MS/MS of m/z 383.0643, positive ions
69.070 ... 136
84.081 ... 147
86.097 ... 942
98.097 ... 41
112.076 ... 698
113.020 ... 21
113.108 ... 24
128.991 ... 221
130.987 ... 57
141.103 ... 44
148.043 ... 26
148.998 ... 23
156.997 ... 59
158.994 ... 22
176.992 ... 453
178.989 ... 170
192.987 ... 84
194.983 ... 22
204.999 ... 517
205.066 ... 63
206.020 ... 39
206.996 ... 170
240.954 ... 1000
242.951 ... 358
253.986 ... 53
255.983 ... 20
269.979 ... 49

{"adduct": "[M+H]+", "neutral_mass": "382.0566", "formula": "C14H17ClF2N2O4S", "fragments": "240.954 C7H4ClF2O3S+; 112.076 C6H10NO+; 86.097 C5H12N+", "diagnostic_ions": "84.081 = tetrahydropyridinium (piperidine type)", "name": "3-chloro-4-(difluoromethoxy)-N-[2-oxo-2-(piperidin-1-yl)ethyl]benzene-1-sulfonamide", "smiles": "O=C(CNS(=O)(=O)c1ccc(OC(F)F)c(Cl)c1)N1CCCCC1", "instrument": "Bruker timsTOF Pro 2", "collision_energy": "40 eV", "ccs": "185.8"}
